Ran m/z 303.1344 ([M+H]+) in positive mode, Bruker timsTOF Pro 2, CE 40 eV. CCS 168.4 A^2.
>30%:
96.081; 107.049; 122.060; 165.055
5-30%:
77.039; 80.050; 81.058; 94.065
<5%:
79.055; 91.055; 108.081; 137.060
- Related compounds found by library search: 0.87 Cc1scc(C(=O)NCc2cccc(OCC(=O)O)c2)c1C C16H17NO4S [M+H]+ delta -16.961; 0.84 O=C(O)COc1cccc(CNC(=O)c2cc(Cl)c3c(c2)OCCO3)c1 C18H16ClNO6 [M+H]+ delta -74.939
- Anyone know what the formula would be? C16H18N2O4
- Sum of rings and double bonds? 9
- Predicted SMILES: Cc1ccc(C(=O)NCc2cccc(OCC(=O)O)c2)n1C
